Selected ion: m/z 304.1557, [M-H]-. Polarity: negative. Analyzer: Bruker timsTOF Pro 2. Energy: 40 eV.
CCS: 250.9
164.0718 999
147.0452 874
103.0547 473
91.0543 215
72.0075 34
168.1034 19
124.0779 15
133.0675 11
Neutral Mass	305.1627
Formula	C17H23NO4
Fragments	164.0718 C9H10NO2-, 147.0452 C9H7O2-, 103.0547 C8H7-, 91.0543 C7H7-, 72.0075 C2H2NO2-
Smiles	CC1CCC(CCC(=O)NC(Cc2ccccc2)C(=O)O)O1
